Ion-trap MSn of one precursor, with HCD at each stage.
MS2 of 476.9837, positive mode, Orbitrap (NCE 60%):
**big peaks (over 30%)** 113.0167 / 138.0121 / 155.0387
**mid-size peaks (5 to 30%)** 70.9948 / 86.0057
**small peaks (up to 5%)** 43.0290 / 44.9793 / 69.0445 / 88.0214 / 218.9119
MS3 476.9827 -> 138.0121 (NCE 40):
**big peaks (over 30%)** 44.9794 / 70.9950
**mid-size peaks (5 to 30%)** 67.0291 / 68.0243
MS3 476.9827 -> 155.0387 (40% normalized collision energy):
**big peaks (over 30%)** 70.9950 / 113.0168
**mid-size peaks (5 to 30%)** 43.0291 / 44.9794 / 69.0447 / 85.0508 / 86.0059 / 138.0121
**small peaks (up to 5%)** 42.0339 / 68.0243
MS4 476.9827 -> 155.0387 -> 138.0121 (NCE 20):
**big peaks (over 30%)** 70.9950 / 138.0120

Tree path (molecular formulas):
C14H18BrN6O2S3+ -(C9H14BrN3O2S2)-> C5H4N3S+
C14H18BrN6O2S3+ -(C9H11BrN2O2S2)-> C5H7N4S+ -(H3N)-> C5H4N3S+
1. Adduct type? [M+H]+
2. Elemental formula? C14H17BrN6O2S3
3. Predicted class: Benzene and substituted derivatives / Benzenesulfonamides
4. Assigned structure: NC(N)=Nc1nc(CSCCN=CNS(=O)(=O)c2ccc(Br)cc2)cs1
5. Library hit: Ebrotidine
